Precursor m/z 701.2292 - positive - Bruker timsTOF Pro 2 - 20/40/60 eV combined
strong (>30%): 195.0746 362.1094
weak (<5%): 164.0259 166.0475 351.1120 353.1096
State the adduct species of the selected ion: [2M+Na]+. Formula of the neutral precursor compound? C16H16F3N3O2. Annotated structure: NC(=O)C1CN(Cc2cc(-c3ccccc3)on2)CC1C(F)(F)F.
